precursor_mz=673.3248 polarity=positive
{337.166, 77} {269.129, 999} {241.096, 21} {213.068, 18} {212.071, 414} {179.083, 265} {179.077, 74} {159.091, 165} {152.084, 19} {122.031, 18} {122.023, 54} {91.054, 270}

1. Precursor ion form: [2M+H]+
2. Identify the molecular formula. C19H20N4O2
3. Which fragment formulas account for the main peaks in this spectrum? 269.129 C16H17N2O2+, 212.071 C13H10NO2+, 91.054 C7H7+
4. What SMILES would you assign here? O=C(NCCCn1ccnc1)c1ccc(OCc2ccccc2)nc1
5. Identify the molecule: 6-(benzyloxy)-N-[3-(1H-imidazol-1-yl)propyl]pyridine-3-carboxamide
6. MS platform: Bruker timsTOF Pro 2
7. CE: 60 eV
8. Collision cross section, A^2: 244.1
